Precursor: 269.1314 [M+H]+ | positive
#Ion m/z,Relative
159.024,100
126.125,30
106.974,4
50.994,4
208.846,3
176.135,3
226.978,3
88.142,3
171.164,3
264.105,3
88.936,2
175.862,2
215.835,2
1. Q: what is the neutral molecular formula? C13H20N2O2S
2. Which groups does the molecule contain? sulfonamide; pyridine
3. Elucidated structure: C1CCC(CC)C(NS(=O)(=O)c2cccnc2)C1
4. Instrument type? Bruker timsTOF Pro 2
5. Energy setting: stepped 20/40/60 eV
6. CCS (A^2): 158.4
